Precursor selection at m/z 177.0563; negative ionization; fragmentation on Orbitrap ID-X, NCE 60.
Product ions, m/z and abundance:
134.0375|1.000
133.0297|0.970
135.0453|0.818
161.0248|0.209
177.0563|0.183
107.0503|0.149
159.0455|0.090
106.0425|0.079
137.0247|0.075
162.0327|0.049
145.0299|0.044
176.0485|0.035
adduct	[M-H]-
neutral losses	CH3 (a methyl radical) to 162.0327, H2O (water) to 159.0455
formula	C10H10O3
smiles	c1(O)cc(C=CC(C)=O)ccc1O
name	Osmundacetone
